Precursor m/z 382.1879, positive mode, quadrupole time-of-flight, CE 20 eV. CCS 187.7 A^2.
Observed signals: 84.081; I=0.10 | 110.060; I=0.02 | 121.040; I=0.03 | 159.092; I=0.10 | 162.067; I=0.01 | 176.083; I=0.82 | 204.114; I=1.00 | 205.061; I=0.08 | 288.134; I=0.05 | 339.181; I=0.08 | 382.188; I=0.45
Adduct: [M+H]+
Candidate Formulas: C12H25ClFN9O2 (+0.6 ppm), C20H23N5O3 (+1.4 ppm), C16H29ClFN3O4 (-6.4 ppm), C17H27N5O3S (-7.4 ppm); 60 CHNOPSFCl formulas within 10 ppm
Formula: C20H23N5O3
Diagnostic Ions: 84.081 = tetrahydropyridinium (piperidine type)
Smiles: COc1ccc(-c2noc(N3CCC(Nc4cccnc4)CC3)n2)cc1OC
